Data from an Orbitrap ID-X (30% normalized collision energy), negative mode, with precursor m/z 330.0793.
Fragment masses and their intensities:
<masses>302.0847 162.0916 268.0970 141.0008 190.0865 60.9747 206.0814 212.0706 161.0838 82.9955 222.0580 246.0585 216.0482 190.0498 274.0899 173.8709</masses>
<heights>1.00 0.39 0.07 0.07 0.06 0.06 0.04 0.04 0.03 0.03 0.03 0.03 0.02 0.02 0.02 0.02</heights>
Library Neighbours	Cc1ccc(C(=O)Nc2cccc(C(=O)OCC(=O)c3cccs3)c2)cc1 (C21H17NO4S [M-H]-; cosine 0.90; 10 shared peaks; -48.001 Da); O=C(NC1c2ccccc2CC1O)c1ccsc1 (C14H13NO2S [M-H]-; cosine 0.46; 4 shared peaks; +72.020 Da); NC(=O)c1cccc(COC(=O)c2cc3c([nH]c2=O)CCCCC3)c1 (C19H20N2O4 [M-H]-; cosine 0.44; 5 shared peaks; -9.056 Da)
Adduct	[M-H]-
Candidate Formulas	C20H14ClN3 (-3.2 ppm), C17H17NO4S (-3.8 ppm), C11H16F3NO7 (-4.0 ppm), C9H19ClFN5O3S (-4.7 ppm); 36 CHNOPSFCl formulas within 5 ppm
Formula	C17H17NO4S
Fragments	302.0847 C16H16NO3S-, 162.0916 C10H12NO-, 141.0008 C6H5O2S-
Smiles	CCC(=O)Nc1cc(C(=O)OCC(=O)c2cccs2)ccc1C
Name	2-oxo-2-(2-thienyl)ethyl 4-methyl-3-(propionylamino)benzoate
